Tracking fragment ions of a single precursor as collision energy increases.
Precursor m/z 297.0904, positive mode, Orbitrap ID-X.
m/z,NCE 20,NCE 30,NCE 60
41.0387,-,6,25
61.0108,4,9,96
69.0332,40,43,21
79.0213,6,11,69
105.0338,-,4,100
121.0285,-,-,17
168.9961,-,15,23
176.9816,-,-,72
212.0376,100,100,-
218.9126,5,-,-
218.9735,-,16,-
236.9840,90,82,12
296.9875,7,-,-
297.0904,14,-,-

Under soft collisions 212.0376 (C9H10NO3S+) leads; under hard collisions 105.0338 (C7H5O+) leads.
1. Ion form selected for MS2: [M+H-H2O]+
2. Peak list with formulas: 212.0376 C9H10NO3S+, 168.9961 C7H5O3S+, 105.0338 C7H5O+, 69.0332 C4H5O+, 41.0387 C3H5+
3. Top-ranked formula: C13H18N2O5S
4. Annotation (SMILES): CC(CNC(=O)c1cccc(S(=O)(=O)N(C)C)c1)C(=O)O
